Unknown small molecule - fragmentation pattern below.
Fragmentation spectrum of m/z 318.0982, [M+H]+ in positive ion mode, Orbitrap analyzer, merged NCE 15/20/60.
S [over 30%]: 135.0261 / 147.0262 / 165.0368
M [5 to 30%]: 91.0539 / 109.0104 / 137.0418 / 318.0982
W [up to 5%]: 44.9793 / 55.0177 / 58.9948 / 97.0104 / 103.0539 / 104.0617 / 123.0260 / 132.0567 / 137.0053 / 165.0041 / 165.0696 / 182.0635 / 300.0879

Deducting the [M+H]+ adduct from the precursor gives 318.0982 - 1.0073 = 317.0909 Da.
28 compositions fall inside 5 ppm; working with C17H19NOS2 (+0.4 ppm; RDBE 9).
Interpretation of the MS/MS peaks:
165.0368 C9H9OS+, loss of C8H11NS
147.0262 C9H7S+, loss of C8H13NOS
137.0418 C8H9S+, loss of C9H11NOS
137.0053 C7H5OS+, loss of C10H15NS
135.0261 C8H7S+, loss of C9H13NOS
123.0260 C7H7S+, loss of C10H13NOS
109.0104 C6H5S+, loss of C11H15NOS
Bond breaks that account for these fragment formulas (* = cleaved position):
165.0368 *C(=O)c1ccccc1SCC
137.0053 *Sc1ccccc1C(*)=O
123.0260 *C1(c2ccsc2)CC1
109.0104 *Sc1ccccc1*
Match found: C17H19NOS2 / CCSc1ccccc1C(=O)NCC1(c2ccsc2)CC1
